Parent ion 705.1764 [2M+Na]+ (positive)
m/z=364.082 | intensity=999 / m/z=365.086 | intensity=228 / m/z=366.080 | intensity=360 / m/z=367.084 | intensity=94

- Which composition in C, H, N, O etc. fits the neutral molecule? C18H16ClN3O2
- MS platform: Bruker timsTOF Pro 2
- Collision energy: 20 eV
- CCS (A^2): 252.7
